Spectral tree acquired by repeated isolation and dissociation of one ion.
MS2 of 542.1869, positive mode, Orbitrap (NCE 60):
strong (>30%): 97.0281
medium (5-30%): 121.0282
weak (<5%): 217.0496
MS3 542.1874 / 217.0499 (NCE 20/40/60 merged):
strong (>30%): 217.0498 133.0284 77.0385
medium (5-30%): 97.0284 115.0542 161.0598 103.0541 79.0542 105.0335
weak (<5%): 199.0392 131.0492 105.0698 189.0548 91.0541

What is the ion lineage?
C24H32NO13+, minus C12H23NO9 gives C12H9O4+
1. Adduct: [M+NH4]+
2. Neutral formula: C24H28O13
3. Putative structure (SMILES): O=C(OCC1(O)COC(OC2C(Oc3ccc(O)cc3)OC(CO)C(O)C2O)C1O)c1ccc(O)cc1
